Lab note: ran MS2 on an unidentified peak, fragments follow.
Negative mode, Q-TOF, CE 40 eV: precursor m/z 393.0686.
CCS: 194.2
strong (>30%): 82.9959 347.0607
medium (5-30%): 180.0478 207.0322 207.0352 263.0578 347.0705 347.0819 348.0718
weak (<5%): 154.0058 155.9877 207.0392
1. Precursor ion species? [M+HCOO]-
2. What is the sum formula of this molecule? C17H17ClN2O2S
3. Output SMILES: O=C(NC1CCN(C(=O)c2cccc(Cl)c2)CC1)c1ccsc1
4. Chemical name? N-[1-(3-chlorobenzoyl)piperidin-4-yl]thiophene-3-carboxamide
